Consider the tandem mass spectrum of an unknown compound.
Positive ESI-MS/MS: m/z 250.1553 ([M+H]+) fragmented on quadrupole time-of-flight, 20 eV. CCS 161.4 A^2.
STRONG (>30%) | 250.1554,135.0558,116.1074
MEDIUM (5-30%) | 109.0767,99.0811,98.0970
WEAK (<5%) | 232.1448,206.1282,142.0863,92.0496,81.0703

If [M+H]+ is correct, the neutral compound is 250.1553 - 1.0073 = 249.1480 Da.
At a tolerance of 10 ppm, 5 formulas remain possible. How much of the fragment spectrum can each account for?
C13H19N3O2 +1.2 ppm, 100%
C10H20FN3O3 -3.4 ppm, 56%
C11H24NO3P -5.4 ppm, 54%
C12H24ClNO2 -6.2 ppm, 52%
We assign C13H19N3O2, which fits the MS/MS peaks best (+1.2 ppm; RDBE = 6).
Fragment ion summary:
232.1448 C13H18N3O+, loss of water (H2O)
135.0558 C7H7N2O+, loss of C6H13NO
116.1074 C6H14NO+, loss of C7H6N2O
109.0767 C6H9N2+, loss of C7H11NO2
99.0811 C6H11O+, loss of C7H9N3O
98.0970 C6H12N+, loss of C7H8N2O2
Identification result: 2-(hydroxymethyl)-2-methyl-N-[(pyridin-3-yl)methyl]pyrrolidine-1-carboxamide (C13H19N3O2) with SMILES CC1(CO)CCCN1C(=O)NCc1cccnc1.
